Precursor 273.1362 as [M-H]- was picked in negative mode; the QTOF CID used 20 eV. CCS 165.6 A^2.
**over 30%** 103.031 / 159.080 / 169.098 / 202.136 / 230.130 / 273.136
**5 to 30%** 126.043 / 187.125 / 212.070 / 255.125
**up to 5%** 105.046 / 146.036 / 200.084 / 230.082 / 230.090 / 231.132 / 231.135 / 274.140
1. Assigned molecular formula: C14H18N4O2
2. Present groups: amide, nitrile, pyridine
3. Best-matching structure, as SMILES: CCC(NC(=O)c1ccc(C#N)cn1)(C(N)=O)C(C)C
